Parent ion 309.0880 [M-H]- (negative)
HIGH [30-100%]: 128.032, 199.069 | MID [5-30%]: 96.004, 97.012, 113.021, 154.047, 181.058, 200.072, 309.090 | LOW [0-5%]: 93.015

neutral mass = 310.0951
formula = C15H16F2N2OS
fragments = 199.069 C9H9F2N2O-; 181.058 C9H7F2N2-; 154.047 C8H6F2N-; 128.032 C6H4F2N-; 113.021 C6H3F2-
smiles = CC(Nc1ccc(F)c(F)c1)C(=O)NCCc1cccs1
instrument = Bruker timsTOF Pro 2
collision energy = stepped 20/40/60 eV
ccs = 173.8
